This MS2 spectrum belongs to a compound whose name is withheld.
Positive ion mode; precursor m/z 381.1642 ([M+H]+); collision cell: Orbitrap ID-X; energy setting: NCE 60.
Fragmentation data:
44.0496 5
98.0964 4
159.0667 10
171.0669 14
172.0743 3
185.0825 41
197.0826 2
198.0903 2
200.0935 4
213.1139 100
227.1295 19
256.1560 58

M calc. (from [M+H]+): 381.1642 - 1.0073 = 380.1569 Da
formula_candidates=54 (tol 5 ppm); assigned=C17H19F3N6O; error=-0.8 ppm; rdbe=10
Can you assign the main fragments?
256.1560 C14H18N5+, loss of C3H2F3NO
227.1295 C13H15N4+, loss of C4H5F3N2O
213.1139 C12H13N4+, loss of C5H7F3N2O
185.0825 C10H9N4+, loss of C7H11F3N2O
171.0669 C9H7N4+, loss of C8H13F3N2O
159.0667 C8H7N4+, loss of C9H13F3N2O
44.0496 C2H6N+, loss of C15H14F3N5O
Result: Upadacitinib | C17H19F3N6O | C(F)(F)(F)CNC(=O)N1CC(CC)C(c2cnc3cnc4[nH]ccc4n23)C1
